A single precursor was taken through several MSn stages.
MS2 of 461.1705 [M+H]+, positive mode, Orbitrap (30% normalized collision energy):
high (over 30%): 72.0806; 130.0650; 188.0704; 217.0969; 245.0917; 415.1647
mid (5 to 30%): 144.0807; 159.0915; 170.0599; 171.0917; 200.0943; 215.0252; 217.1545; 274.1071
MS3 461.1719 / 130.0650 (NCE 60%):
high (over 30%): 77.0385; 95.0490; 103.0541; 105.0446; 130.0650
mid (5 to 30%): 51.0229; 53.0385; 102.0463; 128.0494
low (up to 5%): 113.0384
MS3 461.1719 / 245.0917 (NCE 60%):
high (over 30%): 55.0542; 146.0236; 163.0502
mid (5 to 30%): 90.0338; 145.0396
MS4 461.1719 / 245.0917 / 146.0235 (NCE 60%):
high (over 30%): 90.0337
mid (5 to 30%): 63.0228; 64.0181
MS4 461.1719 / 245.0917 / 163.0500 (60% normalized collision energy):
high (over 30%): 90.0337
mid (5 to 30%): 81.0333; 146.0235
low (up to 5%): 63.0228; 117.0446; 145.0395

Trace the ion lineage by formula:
C26H25N2O6+, minus C17H17NO6 gives C9H8N+
C26H25N2O6+, minus C13H12O3 gives C13H13N2O3+
What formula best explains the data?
C26H24N2O6
To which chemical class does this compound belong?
Carboxylic acids and derivatives
Tentative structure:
O=C(COc1ccc2c3c(c(=O)oc2c1)CCCC3)NC(Cc1c[nH]c2ccccc12)C(=O)O
What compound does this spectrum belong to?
N-{[(6-oxo-7,8,9,10-tetrahydro-6H-benzo[c]chromen-3-yl)oxy]acetyl}-L-tryptophan
